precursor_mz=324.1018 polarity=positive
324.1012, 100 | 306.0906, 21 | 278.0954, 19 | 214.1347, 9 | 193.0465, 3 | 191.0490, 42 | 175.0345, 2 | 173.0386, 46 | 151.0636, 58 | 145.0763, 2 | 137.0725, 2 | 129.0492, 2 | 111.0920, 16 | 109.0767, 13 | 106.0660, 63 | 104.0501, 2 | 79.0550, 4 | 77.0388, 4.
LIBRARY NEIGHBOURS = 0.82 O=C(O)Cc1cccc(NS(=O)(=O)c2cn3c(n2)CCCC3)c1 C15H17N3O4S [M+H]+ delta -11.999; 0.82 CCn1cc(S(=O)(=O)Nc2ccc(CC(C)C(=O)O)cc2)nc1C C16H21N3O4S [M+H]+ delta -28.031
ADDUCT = [M+H]+
NEUTRAL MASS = 323.0940
FORMULA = C14H17N3O4S
PRECURSOR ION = C14H18N3O4S+
DIAGNOSTIC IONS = 77.0388 = phenyl
SMILES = c1cc(CC(=O)O)cc(NS(=O)(=O)c2cn(CC)c(C)n2)c1
INSTRUMENT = Bruker timsTOF Pro 2
COLLISION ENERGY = 20/40/60 eV combined
CCS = 167.1
